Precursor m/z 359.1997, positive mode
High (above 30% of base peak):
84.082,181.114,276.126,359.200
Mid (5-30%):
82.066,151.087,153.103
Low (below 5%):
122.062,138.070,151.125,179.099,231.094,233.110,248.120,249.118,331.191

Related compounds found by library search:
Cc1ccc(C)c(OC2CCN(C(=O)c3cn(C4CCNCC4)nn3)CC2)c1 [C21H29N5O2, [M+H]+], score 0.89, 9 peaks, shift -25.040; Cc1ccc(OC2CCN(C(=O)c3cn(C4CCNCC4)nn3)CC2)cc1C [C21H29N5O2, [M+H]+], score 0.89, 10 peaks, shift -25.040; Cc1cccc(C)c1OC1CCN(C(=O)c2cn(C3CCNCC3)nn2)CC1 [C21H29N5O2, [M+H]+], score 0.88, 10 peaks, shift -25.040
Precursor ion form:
[M+H]+
What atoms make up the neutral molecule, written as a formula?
C18H23FN6O
Give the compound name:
1-(4-fluorophenyl)-4-[1-(piperidin-4-yl)-1H-1,2,3-triazole-4-carbonyl]piperazine
Top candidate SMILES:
O=C(c1cn(C2CCNCC2)nn1)N1CCN(c2ccc(F)cc2)CC1
MS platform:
Bruker timsTOF Pro 2
Which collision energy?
20 eV
Collision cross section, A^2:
192.9
